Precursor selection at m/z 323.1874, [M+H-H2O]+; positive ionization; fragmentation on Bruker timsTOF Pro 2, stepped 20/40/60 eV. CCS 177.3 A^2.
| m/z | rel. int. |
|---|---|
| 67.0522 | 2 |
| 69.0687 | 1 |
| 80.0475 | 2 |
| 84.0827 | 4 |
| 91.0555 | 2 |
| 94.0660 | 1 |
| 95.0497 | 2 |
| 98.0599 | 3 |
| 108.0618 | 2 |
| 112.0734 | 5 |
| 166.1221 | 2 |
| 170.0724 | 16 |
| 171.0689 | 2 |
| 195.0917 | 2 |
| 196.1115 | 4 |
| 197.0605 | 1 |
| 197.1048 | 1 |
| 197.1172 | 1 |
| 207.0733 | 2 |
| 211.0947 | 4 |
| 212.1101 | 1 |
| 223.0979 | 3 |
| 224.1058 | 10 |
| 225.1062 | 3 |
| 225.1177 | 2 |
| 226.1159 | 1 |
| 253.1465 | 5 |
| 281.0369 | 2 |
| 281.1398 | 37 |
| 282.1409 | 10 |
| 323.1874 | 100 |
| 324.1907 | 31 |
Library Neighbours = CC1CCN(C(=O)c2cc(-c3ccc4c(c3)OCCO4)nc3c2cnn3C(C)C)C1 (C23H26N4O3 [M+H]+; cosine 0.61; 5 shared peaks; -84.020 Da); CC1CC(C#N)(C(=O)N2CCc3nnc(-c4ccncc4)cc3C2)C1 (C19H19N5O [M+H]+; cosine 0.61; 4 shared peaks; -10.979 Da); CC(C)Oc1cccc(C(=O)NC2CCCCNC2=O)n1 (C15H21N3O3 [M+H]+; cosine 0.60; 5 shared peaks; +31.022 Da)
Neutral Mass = 340.1899
Formula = C19H24N4O2
Diagnostic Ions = 84.0827 = tetrahydropyridinium (piperidine type)
Groups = amide; lactam; benzene ring; pyrazole
Smiles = CC(C)n1ncc(C(=O)NCC2CCCC(=O)N2)c1-c1ccccc1
